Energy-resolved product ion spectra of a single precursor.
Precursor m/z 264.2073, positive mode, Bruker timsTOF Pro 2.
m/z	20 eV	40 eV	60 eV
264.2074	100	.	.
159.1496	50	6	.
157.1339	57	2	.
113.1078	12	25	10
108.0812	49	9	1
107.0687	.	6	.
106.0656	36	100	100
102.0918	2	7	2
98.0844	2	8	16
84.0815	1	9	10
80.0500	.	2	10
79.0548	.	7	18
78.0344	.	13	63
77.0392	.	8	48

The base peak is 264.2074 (C15H26N3O+) when the collision energy is low and 106.0656 (C7H8N+) when it is high.
{"adduct": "[M+H]+", "fragments": "159.1496 C8H19N2O+, 157.1339 C8H17N2O+, 113.1078 C6H13N2+, 108.0812 C7H10N+, 106.0656 C7H8N+, 98.0844 C5H10N2+, 84.0815 C5H10N+, 79.0548 C6H7+", "formula": "C15H25N3O", "smiles": "c1(C(C)N2CCN(CC(C)O)C(C)C2)cccnc1", "name": "1-{2-methyl-4-[1-(pyridin-3-yl)ethyl]piperazin-1-yl}propan-2-ol"}
